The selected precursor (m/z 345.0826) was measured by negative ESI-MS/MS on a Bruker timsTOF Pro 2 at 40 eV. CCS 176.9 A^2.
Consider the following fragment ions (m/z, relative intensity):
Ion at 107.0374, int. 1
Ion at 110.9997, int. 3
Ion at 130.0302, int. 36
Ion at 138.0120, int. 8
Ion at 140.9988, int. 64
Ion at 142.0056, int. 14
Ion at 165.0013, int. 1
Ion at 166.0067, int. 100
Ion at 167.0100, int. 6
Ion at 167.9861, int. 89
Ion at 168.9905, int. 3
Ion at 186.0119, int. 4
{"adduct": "[M-H]-", "formula": "C15H17ClF2N2O3", "fragments": "167.9861 C7H3ClNO2-, 166.0067 C8H5ClNO-, 138.0120 C7H5ClN-, 130.0302 C8H4NO-", "smiles": "C1CC(=O)NC(CC(=O)Nc2cccc(Cl)c2OCC(F)F)C1", "name": "N-[3-chloro-2-(2,2-difluoroethoxy)phenyl]-2-(6-oxopiperidin-2-yl)acetamide"}
